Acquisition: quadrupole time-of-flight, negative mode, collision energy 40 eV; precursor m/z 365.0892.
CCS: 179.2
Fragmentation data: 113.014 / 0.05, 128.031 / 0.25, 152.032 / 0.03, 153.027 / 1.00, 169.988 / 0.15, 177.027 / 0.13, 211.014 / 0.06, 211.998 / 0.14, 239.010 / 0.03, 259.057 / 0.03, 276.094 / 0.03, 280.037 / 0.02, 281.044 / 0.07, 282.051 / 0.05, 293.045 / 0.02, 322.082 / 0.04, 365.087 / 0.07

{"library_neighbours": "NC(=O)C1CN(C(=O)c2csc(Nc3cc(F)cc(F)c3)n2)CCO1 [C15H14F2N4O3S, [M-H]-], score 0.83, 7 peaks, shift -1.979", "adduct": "[M-H]-", "formula": "C16H16F2N4O2S", "fragments": "322.082 C15H14F2N3OS-, 211.014 C9H5F2N2S-, 128.031 C6H4F2N-", "smiles": "CCN(C(=O)c1csc(Nc2cc(F)cc(F)c2)n1)C1CCNC1=O"}
